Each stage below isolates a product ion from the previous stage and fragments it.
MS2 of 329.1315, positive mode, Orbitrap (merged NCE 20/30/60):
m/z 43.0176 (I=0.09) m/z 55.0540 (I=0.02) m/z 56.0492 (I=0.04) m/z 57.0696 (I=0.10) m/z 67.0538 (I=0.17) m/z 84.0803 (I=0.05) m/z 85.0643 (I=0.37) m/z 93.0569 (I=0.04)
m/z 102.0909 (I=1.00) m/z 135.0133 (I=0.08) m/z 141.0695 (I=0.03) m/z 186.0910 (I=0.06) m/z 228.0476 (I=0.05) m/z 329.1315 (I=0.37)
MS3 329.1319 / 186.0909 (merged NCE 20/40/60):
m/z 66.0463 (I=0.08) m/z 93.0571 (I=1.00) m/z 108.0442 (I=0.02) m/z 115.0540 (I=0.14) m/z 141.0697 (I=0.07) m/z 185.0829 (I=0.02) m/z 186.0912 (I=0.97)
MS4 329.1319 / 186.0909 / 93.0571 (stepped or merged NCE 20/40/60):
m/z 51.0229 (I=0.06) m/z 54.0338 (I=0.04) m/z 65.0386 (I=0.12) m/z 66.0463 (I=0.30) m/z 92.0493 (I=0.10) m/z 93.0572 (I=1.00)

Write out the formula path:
C18H21N2O2S+, minus C6H9NOS gives C12H12NO+, minus C6H5O gives C6H7N+
Which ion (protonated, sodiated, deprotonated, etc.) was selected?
[M+H]+
Which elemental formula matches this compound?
C18H20N2O2S
SMILES:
S=C(NCC1CCCO1)Nc1ccc(Oc2ccccc2)cc1
